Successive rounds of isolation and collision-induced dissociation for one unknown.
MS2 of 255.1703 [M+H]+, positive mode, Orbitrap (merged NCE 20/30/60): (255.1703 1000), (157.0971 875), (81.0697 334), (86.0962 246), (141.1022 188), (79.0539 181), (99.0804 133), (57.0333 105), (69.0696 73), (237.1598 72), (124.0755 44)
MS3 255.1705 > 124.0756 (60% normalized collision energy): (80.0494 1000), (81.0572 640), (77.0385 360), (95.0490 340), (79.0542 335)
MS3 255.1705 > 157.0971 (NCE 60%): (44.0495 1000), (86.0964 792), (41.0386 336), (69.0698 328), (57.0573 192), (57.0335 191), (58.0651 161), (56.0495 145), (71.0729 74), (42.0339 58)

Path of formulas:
C13H23N2O3+ -(C6H13NO2)-> C7H10NO+
C13H23N2O3+ -(C6H10O)-> C7H13N2O2+
1. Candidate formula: C13H22N2O3
2. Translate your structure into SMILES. C1COCC(CN2C(=O)NC(CC)(CC)C2=O)C1
